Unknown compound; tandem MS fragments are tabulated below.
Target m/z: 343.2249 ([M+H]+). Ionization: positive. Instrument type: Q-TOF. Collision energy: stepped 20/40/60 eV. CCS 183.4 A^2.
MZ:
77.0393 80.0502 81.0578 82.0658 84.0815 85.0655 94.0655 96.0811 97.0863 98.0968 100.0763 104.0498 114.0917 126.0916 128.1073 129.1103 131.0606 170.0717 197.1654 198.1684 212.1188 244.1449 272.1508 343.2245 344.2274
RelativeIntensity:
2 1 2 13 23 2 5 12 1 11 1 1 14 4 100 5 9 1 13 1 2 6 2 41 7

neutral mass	342.2168
precursor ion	C18H27N6O+
fragments	128.1073 C7H14NO+; 114.0917 C6H12NO+; 84.0815 C5H10N+
formula	C18H26N6O
rdbe	9
groups	methoxy; tertiary amine; benzene ring; pyrrolidine
name	5-{[(2S,4S)-4-methoxy-2-[(pyrrolidin-1-yl)methyl]pyrrolidin-1-yl]methyl}-1-phenyl-1H-1,2,3,4-tetrazole
smiles	COC1CC(CN2CCCC2)N(Cc2nnnn2-c2ccccc2)C1
